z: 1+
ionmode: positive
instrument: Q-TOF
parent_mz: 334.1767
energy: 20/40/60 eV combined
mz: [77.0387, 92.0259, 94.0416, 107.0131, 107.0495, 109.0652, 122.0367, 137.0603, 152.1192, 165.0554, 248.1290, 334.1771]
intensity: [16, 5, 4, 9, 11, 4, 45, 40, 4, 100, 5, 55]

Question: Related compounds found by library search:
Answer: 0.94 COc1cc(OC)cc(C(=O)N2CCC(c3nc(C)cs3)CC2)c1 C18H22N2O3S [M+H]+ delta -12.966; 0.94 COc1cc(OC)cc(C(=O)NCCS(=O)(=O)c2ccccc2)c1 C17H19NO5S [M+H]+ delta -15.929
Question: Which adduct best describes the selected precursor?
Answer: [M+H]+
Question: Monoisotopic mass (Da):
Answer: 333.1689
Question: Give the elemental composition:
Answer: C17H23N3O4
Question: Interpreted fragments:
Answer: 248.1290 C14H18NO3+, 165.0554 C9H9O3+, 137.0603 C8H9O2+, 107.0495 C7H7O+, 77.0387 C6H5+
Question: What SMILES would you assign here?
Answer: COc1cc(OC)cc(C(=O)N2CCCC(N3CCNC3=O)C2)c1
Question: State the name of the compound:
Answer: 1-[1-(3,5-dimethoxybenzoyl)piperidin-3-yl]imidazolidin-2-one
